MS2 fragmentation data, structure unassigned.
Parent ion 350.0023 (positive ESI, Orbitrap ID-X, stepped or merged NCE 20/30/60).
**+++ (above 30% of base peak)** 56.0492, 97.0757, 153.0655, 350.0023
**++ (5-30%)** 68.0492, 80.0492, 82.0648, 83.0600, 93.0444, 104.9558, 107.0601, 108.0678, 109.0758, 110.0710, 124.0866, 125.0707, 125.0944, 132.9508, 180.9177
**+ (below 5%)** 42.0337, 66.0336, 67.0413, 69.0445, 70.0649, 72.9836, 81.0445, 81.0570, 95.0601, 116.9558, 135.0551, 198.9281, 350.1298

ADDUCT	[M+H]+
PRECURSOR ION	C11H13ClN3O4S2+
FORMULA	C11H12ClN3O4S2
RDBE	7
SMILES	Cc1c(C(NS(=O)(=O)c2ccc(Cl)s2)C(=O)O)cnn1C
NAME	2-(5-chlorothiophene-2-sulfonamido)-2-(1,5-dimethyl-1H-pyrazol-4-yl)acetic acid
